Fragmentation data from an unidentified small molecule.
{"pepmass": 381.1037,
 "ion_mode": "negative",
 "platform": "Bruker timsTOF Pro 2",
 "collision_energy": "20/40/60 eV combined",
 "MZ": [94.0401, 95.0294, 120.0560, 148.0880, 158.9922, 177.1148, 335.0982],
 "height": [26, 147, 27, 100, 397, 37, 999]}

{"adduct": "[M+HCOO]-", "neutral_mass": "336.1056", "precursor_ion": "C16H18FN4O4S-", "fragments": "335.0982 C15H16FN4O2S-, 177.1148 C9H13N4-, 158.9922 C6H4FO2S-, 148.0880 C8H10N3-, 95.0294 C6H4F-", "neutral_losses": "CH2O2 (formic acid from the adduct) to 335.0982", "formula": "C15H17FN4O2S", "rdbe": "9", "groups": "aniline nitrogen; sulfonamide; benzene ring; piperidine; aryl fluoride", "smiles": "O=S(=O)(c1cccc(F)c1)N1CCC(Nc2cccnn2)CC1"}
